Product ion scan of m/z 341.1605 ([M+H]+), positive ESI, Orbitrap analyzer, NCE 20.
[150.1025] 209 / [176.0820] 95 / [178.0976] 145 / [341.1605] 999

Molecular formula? C18H20N4O3
Peak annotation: 178.0976 C9H12N3O+; 176.0820 C9H10N3O+; 150.1025 C8H12N3+
Seeing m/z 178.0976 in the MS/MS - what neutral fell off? C9H9NO2
Proposed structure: CCOc1ccc(NC(=O)N2CCN(c3cccnc3)C(=O)C2)cc1
